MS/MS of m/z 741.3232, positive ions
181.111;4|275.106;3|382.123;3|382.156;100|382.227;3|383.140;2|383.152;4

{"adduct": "[2M+Na]+", "neutral_mass": "359.1667", "formula": "C19H25N3O2S", "precursor_ion": "C38H50N6NaO4S2+", "instrument": "Bruker timsTOF Pro 2", "collision_energy": "stepped 20/40/60 eV", "ccs": "268.2"}
